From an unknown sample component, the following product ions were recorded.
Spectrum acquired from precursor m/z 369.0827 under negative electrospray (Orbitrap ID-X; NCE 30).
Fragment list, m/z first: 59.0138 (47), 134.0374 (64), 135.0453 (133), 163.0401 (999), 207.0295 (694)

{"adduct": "[M-H]-", "neutral_mass": "370.0900", "precursor_ion": "C16H17O10-", "fragments": "207.0295 C10H7O5-, 163.0401 C9H7O3-, 135.0453 C8H7O2-, 134.0374 C8H6O2-, 59.0138 C2H3O2-", "diagnostic_ions": "163.0401 = coumarate; 59.0138 = acetate or sugar cross-ring ion", "formula": "C16H18O10", "rdbe": "8", "class": "Carbohydrates and carbohydrate conjugates", "groups": "carboxylic acid; alcohol; glycoside; benzene ring", "smiles": "OC1C(Oc2cc3c(cc2C=CC(=O)O)OCO3)OC(CO)C(O)C1O", "name": "Thyrsifloside"}
